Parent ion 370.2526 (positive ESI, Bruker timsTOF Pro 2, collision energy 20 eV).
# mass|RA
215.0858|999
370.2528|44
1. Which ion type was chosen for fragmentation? [M+H]+
2. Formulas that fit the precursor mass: C19H35N3O2S (+0.9 ppm), C16H34ClF2N5 (-4.8 ppm), C15H31N9S (+8.2 ppm); 27 CHNOPSFCl formulas within 10 ppm
3. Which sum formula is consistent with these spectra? C19H35N3O2S
4. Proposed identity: 4-tert-butyl-1-{[1-(2-methanesulfonylethyl)-3,5-dimethyl-1H-pyrazol-4-yl]methyl}azepane
5. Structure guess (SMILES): C1CCC(C(C)(C)C)CCN1Cc1c(C)nn(CCS(C)(=O)=O)c1C
